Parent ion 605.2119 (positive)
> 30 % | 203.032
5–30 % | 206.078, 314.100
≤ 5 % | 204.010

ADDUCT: [2M+Na]+
FORMULA: C15H17NO5
PRECURSOR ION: C30H34N2NaO10+
FRAGMENTS: 314.100 C15H17NNaO5+, 206.078 C9H13NNaO3+, 203.032 C9H8NaO4+
GROUPS: carboxylic acid; amide; benzene ring
SMILES: O=C(O)CN(CC1CC1)C(=O)C1COc2ccccc2O1
NAME: 2-[N-(cyclopropylmethyl)-1-(2,3-dihydro-1,4-benzodioxin-2-yl)formamido]acetic acid
INSTRUMENT: Bruker timsTOF Pro 2
COLLISION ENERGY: 60 eV
CCS: 220.3
